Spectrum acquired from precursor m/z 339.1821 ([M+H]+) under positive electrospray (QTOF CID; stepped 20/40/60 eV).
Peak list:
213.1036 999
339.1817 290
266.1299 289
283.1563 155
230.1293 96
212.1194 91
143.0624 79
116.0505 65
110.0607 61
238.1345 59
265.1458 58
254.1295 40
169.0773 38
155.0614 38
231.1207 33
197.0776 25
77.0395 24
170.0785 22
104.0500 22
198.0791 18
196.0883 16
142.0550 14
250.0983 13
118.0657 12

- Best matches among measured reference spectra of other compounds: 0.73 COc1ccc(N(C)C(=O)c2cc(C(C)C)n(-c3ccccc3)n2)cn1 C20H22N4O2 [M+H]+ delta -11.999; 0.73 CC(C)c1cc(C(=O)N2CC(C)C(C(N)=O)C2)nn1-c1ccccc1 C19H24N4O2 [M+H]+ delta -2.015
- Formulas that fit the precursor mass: C19H22N4O2 (+1.6 ppm), C13H24F2N4O4 (-5.1 ppm), C14H22F4N4O (+5.5 ppm), C12H27N4O5P (+8.6 ppm); 38 CHNOPSFCl formulas within 10 ppm
- What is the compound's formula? C19H22N4O2
- Ion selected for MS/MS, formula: C19H23N4O2+
- Predicted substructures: amide, benzene ring, pyrazole
- SMILES: c1(-n2nc(C(=O)NCc3cnc(CC)o3)cc2C(C)C)ccccc1
